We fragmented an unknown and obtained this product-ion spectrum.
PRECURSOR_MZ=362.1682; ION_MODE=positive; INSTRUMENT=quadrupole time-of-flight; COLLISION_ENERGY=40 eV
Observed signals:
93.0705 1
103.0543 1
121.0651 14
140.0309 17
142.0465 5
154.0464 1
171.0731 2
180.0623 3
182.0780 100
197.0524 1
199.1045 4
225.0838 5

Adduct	[M+H]+
Formula	C19H21F2N3O2
Smiles	O=C(NCCc1cccc(O)c1)NC1CCN(c2c(F)cccc2F)C1
